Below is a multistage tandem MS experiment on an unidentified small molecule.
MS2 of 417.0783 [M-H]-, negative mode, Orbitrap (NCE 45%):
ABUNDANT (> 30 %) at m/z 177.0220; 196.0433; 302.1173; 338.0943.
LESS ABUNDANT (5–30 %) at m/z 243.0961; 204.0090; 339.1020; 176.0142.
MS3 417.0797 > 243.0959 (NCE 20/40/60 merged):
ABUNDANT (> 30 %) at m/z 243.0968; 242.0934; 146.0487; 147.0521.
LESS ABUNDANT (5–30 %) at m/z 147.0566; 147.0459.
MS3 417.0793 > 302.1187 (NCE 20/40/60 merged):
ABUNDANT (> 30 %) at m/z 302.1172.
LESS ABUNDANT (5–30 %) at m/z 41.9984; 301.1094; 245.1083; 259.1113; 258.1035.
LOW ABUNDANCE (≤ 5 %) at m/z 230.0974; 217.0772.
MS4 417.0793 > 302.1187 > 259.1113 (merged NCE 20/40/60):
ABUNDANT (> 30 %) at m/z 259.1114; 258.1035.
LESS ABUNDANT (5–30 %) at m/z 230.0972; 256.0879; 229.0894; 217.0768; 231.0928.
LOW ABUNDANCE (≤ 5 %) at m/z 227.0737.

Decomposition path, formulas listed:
C19H18ClN4O3S- -(CH4ClO2S)-> C18H14N4O- -(CHNO)-> C17H13N3-
Determine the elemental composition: C19H19ClN4O3S
Annotation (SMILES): CC(NC(=O)c1cn[nH]c1-c1ccc(Cl)cc1)c1cccc(NS(C)(=O)=O)c1
